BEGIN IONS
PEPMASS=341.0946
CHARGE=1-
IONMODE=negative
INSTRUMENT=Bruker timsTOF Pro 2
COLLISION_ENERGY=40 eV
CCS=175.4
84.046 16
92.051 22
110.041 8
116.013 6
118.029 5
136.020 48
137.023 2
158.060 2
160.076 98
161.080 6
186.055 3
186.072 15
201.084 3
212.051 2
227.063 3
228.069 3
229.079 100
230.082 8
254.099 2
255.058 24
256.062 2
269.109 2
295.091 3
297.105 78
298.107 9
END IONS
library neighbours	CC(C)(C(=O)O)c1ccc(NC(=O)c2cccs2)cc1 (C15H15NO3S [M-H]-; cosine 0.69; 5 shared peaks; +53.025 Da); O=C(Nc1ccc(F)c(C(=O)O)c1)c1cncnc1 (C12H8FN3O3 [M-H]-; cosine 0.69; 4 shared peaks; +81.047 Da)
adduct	[M-H]-
candidate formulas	C18H15FN2O4 (+0.9 ppm), C15H28Cl2S2 (+2.7 ppm), C10H20Cl2F4N4 (+5.1 ppm), C12H20ClFN2O6 (+7.3 ppm); 89 CHNOPSFCl formulas within 10 ppm
formula	C18H15FN2O4
fragments	297.105 C17H14FN2O2-; 255.058 C14H8FN2O2-; 229.079 C13H10FN2O-; 186.072 C12H9FN-; 160.076 C10H10NO-; 136.020 C7H3FNO-; 92.051 C6H6N-; 84.046 C4H6NO-
groups	carboxylic acid; amide; benzene ring; aryl fluoride
smiles	c1cc(F)cc(NC(=O)c2cccc(NC(=O)C3CC3C(=O)O)c2)c1
